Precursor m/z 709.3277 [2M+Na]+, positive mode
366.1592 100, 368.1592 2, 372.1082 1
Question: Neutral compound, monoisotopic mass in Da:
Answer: 343.1696
Question: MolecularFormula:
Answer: C19H22FN3O2
Question: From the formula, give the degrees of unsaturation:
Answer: 10
Question: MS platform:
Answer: Bruker timsTOF Pro 2
Question: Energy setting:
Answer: 20/40/60 eV combined
Question: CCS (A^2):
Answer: 262.9
